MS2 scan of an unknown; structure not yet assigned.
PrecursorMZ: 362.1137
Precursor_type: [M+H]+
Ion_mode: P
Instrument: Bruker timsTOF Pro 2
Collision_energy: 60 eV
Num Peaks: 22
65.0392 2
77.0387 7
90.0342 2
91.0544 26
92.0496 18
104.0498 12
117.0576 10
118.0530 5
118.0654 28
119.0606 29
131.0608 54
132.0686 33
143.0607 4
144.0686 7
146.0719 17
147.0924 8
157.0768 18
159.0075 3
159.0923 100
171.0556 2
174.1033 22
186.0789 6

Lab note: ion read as [M+H]+, so M = 362.1137 - 1.0073 = 361.1064 Da.
Considering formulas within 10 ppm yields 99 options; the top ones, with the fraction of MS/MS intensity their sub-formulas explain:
C20H15N3O4 +0.5 ppm, 100%
C18H17F2N3OS +1.1 ppm, 100%
C13H15N9O2S -1.4 ppm, 100%
Both C18H17F2N3OS and C20H15N3O4 annotate the same product ions, yet the formula is C18H17F2N3OS (+1.1 ppm, RDBE 11).
With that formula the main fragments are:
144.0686 C9H8N2+, loss of C9H10F2NOS
132.0686 C8H8N2+, loss of C10H10F2NOS
131.0608 C8H7N2+, loss of C10H11F2NOS
119.0606 C7H7N2+, loss of C11H11F2NOS
77.0387 C6H5+, loss of C12H13F2N3OS; phenyl
Explained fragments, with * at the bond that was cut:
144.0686 *c1nc2ccccc2n1CC
119.0606 *c1nc2ccccc2n1*
Structure: CCn1c(CNC(=O)CSc2cc(F)ccc2F)nc2ccccc21 (C18H17F2N3OS).
